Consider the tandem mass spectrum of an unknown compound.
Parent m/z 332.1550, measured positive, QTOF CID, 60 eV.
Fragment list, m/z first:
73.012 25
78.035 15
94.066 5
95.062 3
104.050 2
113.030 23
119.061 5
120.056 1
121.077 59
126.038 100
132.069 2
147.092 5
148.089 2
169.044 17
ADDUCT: [M+H]+
FORMULA: C16H21N5OS
SMILES: Cc1cnc(CCNC(=O)N2CCN(c3ccccn3)CC2)s1
